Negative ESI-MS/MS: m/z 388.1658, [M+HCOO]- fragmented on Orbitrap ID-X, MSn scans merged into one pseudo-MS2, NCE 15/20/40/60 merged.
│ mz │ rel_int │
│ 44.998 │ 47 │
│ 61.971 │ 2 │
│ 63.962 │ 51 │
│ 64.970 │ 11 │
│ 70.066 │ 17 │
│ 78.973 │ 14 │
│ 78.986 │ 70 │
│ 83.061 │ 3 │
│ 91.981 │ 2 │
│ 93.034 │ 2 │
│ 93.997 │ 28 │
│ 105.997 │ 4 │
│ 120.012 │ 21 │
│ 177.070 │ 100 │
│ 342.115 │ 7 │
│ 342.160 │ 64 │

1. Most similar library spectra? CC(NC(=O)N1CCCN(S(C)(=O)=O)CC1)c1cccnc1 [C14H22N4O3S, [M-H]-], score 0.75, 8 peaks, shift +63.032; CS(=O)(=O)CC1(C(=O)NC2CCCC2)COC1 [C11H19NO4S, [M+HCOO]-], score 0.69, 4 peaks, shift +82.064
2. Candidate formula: C14H25N5O3S
3. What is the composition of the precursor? C15H26N5O5S-
4. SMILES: C1CCN(S(C)(=O)=O)CCN1C(=O)Nc1c(C)nn(CC)c1C
